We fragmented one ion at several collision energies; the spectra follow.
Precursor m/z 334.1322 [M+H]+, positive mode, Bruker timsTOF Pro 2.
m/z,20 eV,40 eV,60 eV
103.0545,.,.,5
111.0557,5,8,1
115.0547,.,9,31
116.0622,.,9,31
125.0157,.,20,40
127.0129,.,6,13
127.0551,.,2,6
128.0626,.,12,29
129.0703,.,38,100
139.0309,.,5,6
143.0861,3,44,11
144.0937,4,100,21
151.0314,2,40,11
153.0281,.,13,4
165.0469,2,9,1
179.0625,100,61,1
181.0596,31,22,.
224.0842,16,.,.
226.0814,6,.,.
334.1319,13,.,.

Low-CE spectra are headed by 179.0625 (C11H12Cl+); high-CE spectra are headed by 129.0703 (C10H9+).
FRAGMENTS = 224.0842 C12H15ClNO+, 179.0625 C11H12Cl+, 151.0314 C9H8Cl+, 144.0937 C11H12+, 143.0861 C11H11+, 129.0703 C10H9+, 128.0626 C10H8+, 125.0157 C7H6Cl+
FORMULA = C17H20ClN3O2
SMILES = Cc1noc(CCNC(=O)C2(c3cccc(Cl)c3)CC(C)C2)n1
NAME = 1-(3-chlorophenyl)-3-methyl-N-[2-(3-methyl-1,2,4-oxadiazol-5-yl)ethyl]cyclobutane-1-carboxamide
